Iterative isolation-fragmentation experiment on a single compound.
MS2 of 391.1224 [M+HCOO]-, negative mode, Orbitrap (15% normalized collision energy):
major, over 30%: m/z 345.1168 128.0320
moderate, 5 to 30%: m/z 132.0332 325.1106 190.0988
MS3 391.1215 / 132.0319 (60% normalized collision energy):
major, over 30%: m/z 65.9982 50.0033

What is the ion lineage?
C18H17F2N4O4-, minus C11H13F2N2O3 gives C7H4N2O-
Empirical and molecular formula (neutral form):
C17H16F2N4O2
Annotation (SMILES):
CN(C)Cc1noc2ccc(NC(=O)Nc3c(F)cccc3F)cc12
